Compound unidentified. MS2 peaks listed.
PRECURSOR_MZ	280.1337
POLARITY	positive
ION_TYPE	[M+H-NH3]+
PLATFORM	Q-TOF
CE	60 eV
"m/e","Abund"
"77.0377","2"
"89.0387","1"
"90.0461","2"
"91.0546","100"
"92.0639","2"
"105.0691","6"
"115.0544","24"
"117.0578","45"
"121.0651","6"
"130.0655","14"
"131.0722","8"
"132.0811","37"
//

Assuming [M+H-NH3]+, subtracting the adduct gives 280.1337 + 16.0193 = 296.1530 Da for the neutral.
How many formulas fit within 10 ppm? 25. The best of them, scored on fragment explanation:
C18H20N2O2 +1.7 ppm, 93%
C15H21FN2O3 -2.2 ppm, 94%
C13H21ClN6 +4.6 ppm, 93%
C11H17FN8O +6.9 ppm, 94%
Same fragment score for C18H20N2O2 and C15H21FN2O3; reported formula C18H20N2O2 (error +1.7 ppm, RDBE 10).
Working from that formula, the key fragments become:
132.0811 C9H10N+, loss of C9H8O2
131.0722 C9H9N+, loss of C9H9O2
130.0655 C9H8N+, loss of C9H10O2
121.0651 C8H9O+, loss of C10H9NO
117.0578 C8H7N+, loss of C10H11O2
115.0544 C9H7+, loss of C9H11NO2
105.0691 C8H9+, loss of C10H9NO2
91.0546 C7H7+, loss of C11H11NO2; benzyl/tropylium
Matched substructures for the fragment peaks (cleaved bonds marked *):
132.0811 *C1Cc2ccccc2C1N
131.0722 *C1Cc2ccccc2C1N
130.0655 *C1Cc2ccccc2C1N
121.0651 *Cc1ccccc1OC
The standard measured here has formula C18H20N2O2 and structure COc1ccccc1CC(=O)NC1Cc2ccccc2C1N.
